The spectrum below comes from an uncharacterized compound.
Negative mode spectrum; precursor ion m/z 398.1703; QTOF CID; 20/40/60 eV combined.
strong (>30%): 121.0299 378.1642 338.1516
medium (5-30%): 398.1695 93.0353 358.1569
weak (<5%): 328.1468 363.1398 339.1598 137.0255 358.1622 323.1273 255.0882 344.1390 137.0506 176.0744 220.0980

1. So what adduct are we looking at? [M-H]-
2. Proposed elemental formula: C19H24F3N3O3
3. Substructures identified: phenol, methoxy, tertiary amine, benzene ring, morpholine, pyrazole, trifluoromethyl
4. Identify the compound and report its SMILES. C(n1nc(C)c(C2COCCN2Cc2ccc(OC)c(O)c2)c1C)C(F)(F)F
